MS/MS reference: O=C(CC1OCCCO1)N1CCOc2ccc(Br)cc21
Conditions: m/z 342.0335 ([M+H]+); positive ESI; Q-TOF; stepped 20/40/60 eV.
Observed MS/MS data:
strong (>30%): 87.045 265.982
medium (5-30%): 131.073 159.069 172.040 186.056 187.064 211.971
CCS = 166.5
